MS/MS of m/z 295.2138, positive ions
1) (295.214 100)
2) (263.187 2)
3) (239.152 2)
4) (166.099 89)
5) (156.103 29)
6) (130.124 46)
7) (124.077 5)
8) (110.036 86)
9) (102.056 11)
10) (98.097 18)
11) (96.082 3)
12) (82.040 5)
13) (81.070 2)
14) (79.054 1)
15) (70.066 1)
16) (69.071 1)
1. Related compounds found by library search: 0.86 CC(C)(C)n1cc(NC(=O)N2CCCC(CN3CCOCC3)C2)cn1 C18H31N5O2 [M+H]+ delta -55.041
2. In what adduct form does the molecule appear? [M+H]+
3. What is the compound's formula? C15H26N4O2
4. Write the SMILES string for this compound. COCC1CCCN(C(=O)Nc2cnn(CC(C)C)c2)C1
5. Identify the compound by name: 3-(methoxymethyl)-N-[1-(2-methylpropyl)-1H-pyrazol-4-yl]piperidine-1-carboxamide
6. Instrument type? Bruker timsTOF Pro 2
7. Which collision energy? 20/40/60 eV combined
8. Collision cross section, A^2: 175.3
